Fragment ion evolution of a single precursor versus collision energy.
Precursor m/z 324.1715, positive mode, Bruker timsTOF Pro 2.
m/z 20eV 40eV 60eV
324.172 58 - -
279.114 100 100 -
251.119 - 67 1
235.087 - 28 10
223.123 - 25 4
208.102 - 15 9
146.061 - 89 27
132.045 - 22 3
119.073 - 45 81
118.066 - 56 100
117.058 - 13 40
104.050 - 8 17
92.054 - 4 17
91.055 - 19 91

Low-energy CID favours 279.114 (C17H15N2O2+), whereas high-energy CID favours 118.066 (C8H8N+).
Adduct	[M+H]+
Fragments	279.114 C17H15N2O2+; 251.119 C16H15N2O+; 235.087 C15H11N2O+; 223.123 C15H15N2+; 208.102 C14H12N2+; 146.061 C9H8NO+; 132.045 C8H6NO+; 119.073 C8H9N+
Formula	C19H21N3O2
Smiles	CCNC(=O)c1ccc(C)c(NC(=O)c2ccnc(C3CC3)c2)c1
